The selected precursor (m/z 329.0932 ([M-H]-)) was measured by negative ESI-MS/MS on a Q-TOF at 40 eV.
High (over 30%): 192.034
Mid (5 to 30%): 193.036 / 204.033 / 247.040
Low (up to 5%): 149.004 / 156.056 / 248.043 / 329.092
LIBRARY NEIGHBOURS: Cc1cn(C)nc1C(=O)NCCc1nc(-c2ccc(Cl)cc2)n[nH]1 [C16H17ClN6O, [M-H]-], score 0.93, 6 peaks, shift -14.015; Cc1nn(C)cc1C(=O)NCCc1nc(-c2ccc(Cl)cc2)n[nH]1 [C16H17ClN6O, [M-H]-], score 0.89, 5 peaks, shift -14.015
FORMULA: C15H15ClN6O
FRAGMENTS: 247.040 C11H8ClN4O-, 204.033 C10H7ClN3-, 192.034 C9H7ClN3-
GROUPS: amide; benzene ring; pyrazole; aryl chloride
SMILES: c1cc(-c2n[nH]c(CCNC(=O)c3ccnn3C)n2)ccc1Cl
